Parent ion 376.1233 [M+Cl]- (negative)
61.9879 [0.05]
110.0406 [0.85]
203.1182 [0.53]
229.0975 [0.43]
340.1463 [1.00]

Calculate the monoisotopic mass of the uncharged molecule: 341.1540. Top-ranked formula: C19H20FN3O2. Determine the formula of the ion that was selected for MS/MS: C19H20ClFN3O2-. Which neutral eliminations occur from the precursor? ClH (hydrogen chloride) to 340.1463. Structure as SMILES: CCC(=O)N1CCc2ccc(NC(=O)Nc3ccccc3F)cc2C1. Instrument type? Orbitrap ID-X. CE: 20% (normalized).
